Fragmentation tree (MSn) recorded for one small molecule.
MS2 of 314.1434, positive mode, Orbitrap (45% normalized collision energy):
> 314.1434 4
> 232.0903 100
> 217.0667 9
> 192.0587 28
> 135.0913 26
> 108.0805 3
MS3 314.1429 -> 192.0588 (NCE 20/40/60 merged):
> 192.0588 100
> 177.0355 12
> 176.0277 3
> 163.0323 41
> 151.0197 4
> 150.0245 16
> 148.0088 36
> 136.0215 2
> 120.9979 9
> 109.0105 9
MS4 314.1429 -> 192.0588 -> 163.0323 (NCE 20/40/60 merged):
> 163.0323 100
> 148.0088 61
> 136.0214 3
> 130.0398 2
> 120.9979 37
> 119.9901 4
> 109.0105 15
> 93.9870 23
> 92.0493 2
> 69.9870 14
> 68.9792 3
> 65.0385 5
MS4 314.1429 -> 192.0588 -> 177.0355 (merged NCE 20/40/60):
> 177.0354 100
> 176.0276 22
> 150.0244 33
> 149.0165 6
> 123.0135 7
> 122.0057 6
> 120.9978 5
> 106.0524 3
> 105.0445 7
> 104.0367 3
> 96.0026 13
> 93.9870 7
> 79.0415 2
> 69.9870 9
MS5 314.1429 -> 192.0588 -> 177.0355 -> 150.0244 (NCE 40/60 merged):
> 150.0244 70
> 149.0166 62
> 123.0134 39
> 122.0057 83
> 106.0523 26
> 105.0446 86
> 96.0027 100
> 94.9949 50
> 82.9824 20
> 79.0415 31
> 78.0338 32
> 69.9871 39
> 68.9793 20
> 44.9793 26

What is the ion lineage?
C16H20N5S+ -(C7H10N2)-> C9H10N3S+ -(CH3N)-> C8H7N2S+
C16H20N5S+ -(C7H10N2)-> C9H10N3S+ -(CH3)-> C8H7N3S+ -(CHN)-> C7H6N2S+
Which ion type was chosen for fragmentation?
[M+H]+
Q: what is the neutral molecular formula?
C16H19N5S
Proposed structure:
CCc1cc2c(N3CC(Cn4cc(C)cn4)C3)ncnc2s1
